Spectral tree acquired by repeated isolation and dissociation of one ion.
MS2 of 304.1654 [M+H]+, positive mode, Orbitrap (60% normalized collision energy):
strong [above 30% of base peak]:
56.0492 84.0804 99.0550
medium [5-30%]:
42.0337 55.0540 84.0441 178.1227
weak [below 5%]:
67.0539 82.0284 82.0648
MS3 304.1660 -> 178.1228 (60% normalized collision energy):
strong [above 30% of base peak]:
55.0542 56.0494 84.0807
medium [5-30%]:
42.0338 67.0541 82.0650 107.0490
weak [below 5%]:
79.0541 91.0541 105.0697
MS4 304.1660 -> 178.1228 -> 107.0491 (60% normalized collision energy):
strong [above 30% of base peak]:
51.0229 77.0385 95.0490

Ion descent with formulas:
C16H22N3O3+ -(C5H6N2O2)-> C11H16NO+ -(C4H9N)-> C7H7O+
Elemental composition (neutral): C16H21N3O3. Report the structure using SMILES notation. NC(=O)NC1(C(=O)N2CCC(c3ccc(O)cc3)CC2)CC1.
